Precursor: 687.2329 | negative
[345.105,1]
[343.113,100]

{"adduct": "[2M-H]-", "formula": "C18H20N2O3S", "instrument": "Bruker timsTOF Pro 2", "collision_energy": "20 eV", "ccs": "254.1"}
